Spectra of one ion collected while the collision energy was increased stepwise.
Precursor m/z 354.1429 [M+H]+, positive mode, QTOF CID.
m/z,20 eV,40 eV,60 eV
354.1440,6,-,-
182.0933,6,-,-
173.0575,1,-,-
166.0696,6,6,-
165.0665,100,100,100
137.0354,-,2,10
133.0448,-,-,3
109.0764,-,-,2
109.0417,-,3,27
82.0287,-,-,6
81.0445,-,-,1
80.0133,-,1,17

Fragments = 165.0665 C8H9N2O2+; 80.0133 C4H2NO+
Formula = C17H18F3N3O2
Smiles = Cc1c(C(=O)NC(C)(c2ccccc2)C(F)(F)F)nn2c1OCCC2
